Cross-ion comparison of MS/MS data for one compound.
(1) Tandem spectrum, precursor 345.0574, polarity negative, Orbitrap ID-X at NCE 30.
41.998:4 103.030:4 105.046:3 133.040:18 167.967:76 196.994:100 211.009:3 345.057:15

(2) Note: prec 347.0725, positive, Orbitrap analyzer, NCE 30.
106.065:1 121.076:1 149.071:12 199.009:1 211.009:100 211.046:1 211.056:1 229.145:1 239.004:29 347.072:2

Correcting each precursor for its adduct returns 346.0647 from 345.0574 as [M-H]-; 346.0652 from 347.0725 as [M+H]+.
- what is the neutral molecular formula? C16H15ClN4OS
- Fragmentation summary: from the [M+H]+ precursor, 239.004 C10H8ClN2OS+, 211.009 C9H8ClN2S+, 149.071 C8H9N2O+
- Output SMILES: c1(CNC(=O)CN(C)c2nc3c(Cl)cccc3s2)ccncc1
